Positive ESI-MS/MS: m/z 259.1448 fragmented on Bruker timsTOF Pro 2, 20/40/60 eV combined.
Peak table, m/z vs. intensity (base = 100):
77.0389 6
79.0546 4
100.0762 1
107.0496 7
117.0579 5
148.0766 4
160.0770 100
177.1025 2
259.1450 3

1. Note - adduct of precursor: [M+H]+
2. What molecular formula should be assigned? C15H18N2O2
3. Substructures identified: amide, benzene ring
4. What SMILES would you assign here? C=CCCC(=O)NCCc1nc2c(C)cccc2o1
